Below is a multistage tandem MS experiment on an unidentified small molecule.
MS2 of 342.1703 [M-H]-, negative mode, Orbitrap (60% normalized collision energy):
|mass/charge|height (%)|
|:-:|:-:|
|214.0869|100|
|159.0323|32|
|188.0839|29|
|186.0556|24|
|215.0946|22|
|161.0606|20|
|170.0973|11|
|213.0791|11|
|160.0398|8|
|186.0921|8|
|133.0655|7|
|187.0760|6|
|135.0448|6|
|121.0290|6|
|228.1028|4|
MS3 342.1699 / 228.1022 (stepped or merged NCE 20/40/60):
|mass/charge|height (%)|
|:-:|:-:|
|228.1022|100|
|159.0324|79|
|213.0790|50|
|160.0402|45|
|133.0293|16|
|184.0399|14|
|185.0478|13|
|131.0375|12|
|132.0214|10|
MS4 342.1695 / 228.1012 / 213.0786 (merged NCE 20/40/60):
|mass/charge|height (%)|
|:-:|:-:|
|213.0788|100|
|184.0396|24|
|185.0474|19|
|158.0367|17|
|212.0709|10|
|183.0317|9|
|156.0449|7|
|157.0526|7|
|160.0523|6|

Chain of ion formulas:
C20H24NO4-, minus C6H10O2 gives C14H14NO2-
Question: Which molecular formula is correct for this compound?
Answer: C20H25NO4
Question: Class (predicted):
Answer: Phenol ethers / Anisoles
Question: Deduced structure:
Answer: COc1ccc(C2(C#N)CCC(C(=O)O)CC2)cc1OC1CCCC1
Question: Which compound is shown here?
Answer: Cilomilast
